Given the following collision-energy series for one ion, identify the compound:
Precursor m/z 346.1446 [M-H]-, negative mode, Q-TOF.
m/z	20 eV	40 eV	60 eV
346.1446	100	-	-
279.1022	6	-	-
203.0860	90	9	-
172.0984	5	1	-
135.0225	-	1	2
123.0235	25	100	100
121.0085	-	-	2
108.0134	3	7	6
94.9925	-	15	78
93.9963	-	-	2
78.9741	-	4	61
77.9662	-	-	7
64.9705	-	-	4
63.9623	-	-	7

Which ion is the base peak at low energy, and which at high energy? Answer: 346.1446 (C14H24N3O5S-) and 123.0235 (C2H7N2O2S-), respectively.
- Main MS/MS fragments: 203.0860 C8H15N2O2S-, 123.0235 C2H7N2O2S-, 78.9741 HNO2S-
- Which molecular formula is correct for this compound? C14H25N3O5S
- What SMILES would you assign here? CCN(CC(C)C#N)S(=O)(=O)N1CCC(COC)(C(=O)O)CC1
